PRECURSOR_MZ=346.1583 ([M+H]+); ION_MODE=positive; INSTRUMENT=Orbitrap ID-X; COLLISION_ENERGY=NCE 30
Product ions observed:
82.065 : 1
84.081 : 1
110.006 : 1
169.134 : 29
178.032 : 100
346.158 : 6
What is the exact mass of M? 345.1511
Formula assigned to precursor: C18H24N3O2S+
Main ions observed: 178.032 C9H8NOS+; 169.134 C9H17N2O+
Suggest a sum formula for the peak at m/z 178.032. C9H8NOS+
Loss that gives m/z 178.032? C9H16N2O
What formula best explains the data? C18H23N3O2S
What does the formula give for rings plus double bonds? 9
Contained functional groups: lactam; tertiary amine; piperidine; thiophene
Any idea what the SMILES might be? Cc1oc(-c2ccsc2)nc1CN1CCC(N2CCCC2=O)CC1
